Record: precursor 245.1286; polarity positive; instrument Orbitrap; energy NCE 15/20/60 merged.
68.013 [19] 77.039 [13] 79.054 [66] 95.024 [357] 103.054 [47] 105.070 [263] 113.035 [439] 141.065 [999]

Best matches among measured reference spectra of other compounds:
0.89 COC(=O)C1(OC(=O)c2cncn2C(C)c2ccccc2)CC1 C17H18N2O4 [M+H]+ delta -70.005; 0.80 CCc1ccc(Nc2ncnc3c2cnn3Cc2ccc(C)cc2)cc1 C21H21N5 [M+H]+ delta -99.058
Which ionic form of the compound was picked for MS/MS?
[M+H]+
Chemical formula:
C14H16N2O2
Fragment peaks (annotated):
141.065 C6H9N2O2+, 113.035 C4H5N2O2+, 105.070 C8H9+, 95.024 C4H3N2O+, 79.054 C6H7+
What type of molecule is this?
Azoles / Imidazoles
Translate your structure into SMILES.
CCOC(=O)c1cncn1C(C)c1ccccc1
Assigned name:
Etomidate
